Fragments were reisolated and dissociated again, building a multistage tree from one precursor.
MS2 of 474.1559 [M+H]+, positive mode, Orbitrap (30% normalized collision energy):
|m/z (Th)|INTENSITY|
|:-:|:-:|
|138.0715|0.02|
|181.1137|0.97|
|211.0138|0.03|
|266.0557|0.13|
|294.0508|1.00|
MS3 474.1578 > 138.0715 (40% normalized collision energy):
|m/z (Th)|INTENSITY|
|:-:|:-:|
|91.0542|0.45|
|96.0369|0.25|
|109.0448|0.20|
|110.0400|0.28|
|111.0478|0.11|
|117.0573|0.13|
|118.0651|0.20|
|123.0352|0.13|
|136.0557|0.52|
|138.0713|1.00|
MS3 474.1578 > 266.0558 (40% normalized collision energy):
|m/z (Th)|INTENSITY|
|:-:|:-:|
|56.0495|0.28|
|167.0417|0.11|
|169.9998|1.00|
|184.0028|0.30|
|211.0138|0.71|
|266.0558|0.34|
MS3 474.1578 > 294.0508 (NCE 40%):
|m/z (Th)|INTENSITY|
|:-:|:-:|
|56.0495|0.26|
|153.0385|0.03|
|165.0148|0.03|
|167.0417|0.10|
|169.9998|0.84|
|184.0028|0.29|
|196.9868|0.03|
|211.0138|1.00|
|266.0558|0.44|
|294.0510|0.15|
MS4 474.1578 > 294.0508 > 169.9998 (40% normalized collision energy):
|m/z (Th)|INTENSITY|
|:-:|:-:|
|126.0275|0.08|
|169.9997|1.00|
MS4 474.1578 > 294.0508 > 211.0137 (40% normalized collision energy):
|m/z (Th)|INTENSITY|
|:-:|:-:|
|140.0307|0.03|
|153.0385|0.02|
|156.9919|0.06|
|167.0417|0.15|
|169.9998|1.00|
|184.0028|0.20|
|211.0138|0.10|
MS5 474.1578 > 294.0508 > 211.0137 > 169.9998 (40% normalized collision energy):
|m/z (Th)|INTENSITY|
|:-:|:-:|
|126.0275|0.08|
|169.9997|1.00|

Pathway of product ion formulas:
C23H23F3N5OS+ -(C15H14F2N4OS)-> C8H9FN+
C23H23F3N5OS+ -(C11H13FN2O)-> C12H10F2N3S+
C23H23F3N5OS+ -(C10H13FN2)-> C13H10F2N3OS+
Give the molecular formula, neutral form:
C23H22F3N5OS
Proposed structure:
c12nc(CC)nn1c(O)c(C(c1ccc(F)c(F)c1)N1CCN(c3ccc(F)cc3)CC1)s2
